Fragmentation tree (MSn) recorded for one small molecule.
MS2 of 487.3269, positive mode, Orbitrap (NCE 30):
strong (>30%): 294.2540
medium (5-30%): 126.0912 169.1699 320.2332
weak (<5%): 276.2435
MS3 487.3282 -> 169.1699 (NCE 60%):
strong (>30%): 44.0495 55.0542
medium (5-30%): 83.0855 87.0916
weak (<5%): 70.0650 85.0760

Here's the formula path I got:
C27H43N4O4+ -(C17H22N2O4)-> C10H21N2+
What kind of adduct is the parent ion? [M+H]+. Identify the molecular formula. C27H42N4O4. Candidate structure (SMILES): CCOC(=O)c1c(C)[nH]c(C(=O)N2CCC(CC(=O)N3CCN(C4CCCCC4)CC3)CC2)c1C.
